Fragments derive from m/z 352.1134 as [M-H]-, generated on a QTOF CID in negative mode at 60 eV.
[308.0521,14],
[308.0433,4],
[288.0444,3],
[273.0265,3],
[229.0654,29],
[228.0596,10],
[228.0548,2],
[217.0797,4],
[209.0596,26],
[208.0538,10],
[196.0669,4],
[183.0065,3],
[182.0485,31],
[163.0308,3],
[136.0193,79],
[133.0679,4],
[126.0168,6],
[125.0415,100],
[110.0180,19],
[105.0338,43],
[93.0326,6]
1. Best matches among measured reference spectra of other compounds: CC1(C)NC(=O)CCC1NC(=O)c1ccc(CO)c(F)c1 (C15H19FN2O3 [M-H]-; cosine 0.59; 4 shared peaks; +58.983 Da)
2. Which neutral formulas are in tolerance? C16H20FN3O3S (-0.7 ppm), C19H16F5N (+1.1 ppm), C16H17F6NO (-2.1 ppm), C11H23F4N3OS2 (-3.4 ppm); 81 CHNOPSFCl formulas within 10 ppm
3. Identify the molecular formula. C16H20FN3O3S
4. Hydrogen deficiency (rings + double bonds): 8
5. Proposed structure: CCN(CC)c1ccc(NS(=O)(=O)c2ccc(OC)cc2F)cn1
6. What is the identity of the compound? N-[6-(diethylamino)pyridin-3-yl]-2-fluoro-4-methoxybenzene-1-sulfonamide
